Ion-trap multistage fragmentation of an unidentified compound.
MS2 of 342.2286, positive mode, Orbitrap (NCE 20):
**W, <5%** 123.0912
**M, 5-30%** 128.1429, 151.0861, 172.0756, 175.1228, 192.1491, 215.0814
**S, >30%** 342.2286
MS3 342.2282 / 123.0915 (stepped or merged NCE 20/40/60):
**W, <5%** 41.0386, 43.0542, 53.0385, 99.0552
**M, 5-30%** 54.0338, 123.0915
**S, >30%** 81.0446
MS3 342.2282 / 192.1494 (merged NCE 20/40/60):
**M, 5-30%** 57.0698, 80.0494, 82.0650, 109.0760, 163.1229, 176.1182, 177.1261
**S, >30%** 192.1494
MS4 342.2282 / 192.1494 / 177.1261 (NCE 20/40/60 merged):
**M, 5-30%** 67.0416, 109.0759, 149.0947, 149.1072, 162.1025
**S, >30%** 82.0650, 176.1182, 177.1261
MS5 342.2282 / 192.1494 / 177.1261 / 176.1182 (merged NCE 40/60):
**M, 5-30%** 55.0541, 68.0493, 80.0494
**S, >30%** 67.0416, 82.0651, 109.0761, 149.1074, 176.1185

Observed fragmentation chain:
C19H28N5O+, minus C12H17N3O gives C7H11N2+
C19H28N5O+, minus C8H10N2O gives C11H18N3+, minus CH3 gives C10H15N3+, minus H gives C10H14N3+
ADDUCT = [M+H]+
FORMULA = C19H27N5O
SMILES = CC(C)n1ccc(CC(=O)N2CCc3nc(C(C)(C)C)ncc3C2)n1
